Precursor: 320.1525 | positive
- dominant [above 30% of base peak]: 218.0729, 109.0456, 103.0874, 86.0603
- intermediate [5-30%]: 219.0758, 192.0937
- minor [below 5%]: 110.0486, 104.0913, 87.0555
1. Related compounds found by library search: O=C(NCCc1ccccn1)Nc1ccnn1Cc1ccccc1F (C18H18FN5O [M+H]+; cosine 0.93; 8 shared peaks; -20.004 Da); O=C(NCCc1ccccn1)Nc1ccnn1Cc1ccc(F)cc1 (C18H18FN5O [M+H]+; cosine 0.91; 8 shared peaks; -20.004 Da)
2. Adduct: [M+H]+
3. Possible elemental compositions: C12H19F2N5O3 (-1.2 ppm), C15H18FN5O2 (+2.4 ppm), C15H21N5OS (-4.6 ppm), C10H21N7O3S (+8.0 ppm), C10H16F3N9 (-8.9 ppm); 34 CHNOPSFCl formulas within 10 ppm
4. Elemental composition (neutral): C15H18FN5O2
5. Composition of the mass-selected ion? C15H19FN5O2+
6. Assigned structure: CC(=O)NCCNC(=O)Nc1ccnn1Cc1ccccc1F
7. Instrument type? Bruker timsTOF Pro 2
8. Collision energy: 20 eV
9. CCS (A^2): 172.0
